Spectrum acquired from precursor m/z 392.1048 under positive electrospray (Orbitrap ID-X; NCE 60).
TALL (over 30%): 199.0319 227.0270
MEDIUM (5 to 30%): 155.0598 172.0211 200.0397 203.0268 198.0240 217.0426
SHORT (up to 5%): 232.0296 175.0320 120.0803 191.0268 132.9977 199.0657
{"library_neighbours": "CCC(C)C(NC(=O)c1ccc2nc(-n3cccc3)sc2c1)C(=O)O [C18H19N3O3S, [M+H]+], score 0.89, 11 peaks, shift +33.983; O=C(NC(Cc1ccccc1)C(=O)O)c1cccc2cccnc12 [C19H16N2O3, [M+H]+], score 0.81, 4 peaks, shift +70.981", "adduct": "[M+H]+", "neutral_mass": "391.0991", "formula": "C21H17N3O3S", "fragments": "232.0296 C11H8N2O2S+; 227.0270 C12H7N2OS+; 203.0268 C10H7N2OS+; 200.0397 C11H8N2S+; 199.0319 C11H7N2S+; 198.0240 C11H6N2S+", "rdbe": "15", "class": "Amino acids, peptides, and analogues", "smiles": "OC(=O)C(Cc1ccccc1)NC(=O)c1ccc2nc(-n3cccc3)sc2c1"}
